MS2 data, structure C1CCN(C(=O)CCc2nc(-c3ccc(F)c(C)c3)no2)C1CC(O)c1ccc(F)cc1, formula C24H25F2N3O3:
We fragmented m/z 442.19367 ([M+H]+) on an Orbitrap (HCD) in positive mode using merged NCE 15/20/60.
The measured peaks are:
strong (>30%): 109.04476 [C7H6F+] 233.07263 [C12H10FN2O2+]
medium (5-30%): 55.01786 [C3H3O+] 70.06509 [C4H8N+] 133.04481 [C9H6F+] 147.06046 [C10H8F+] 151.06661 [C8H8FN2+] 162.07136 [C10H9FN+] 205.07737 [C11H10FN2O+] 274.12448 302.13070 424.18356 [C24H24F2N3O2+]
